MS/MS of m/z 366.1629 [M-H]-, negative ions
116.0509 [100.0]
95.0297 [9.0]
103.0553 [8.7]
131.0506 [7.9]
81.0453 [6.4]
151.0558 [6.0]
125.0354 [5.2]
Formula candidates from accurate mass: C13H24ClF2N7O (+0.8 ppm), C15H30ClN3O3S (+1.5 ppm), C21H22FN3O2 (+1.6 ppm), C13H26FN5O4S (+3.3 ppm), C26H22FN (-9.4 ppm); 60 CHNOPSFCl formulas within 10 ppm
Elemental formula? C21H22FN3O2
Precursor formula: C21H21FN3O2-
Structure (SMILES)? Cc1cc(C(=O)NCC(CO)Cc2ccccc2F)nn1-c1ccccc1
Which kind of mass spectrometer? Bruker timsTOF Pro 2
Which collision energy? 40 eV
CCS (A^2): 191.7
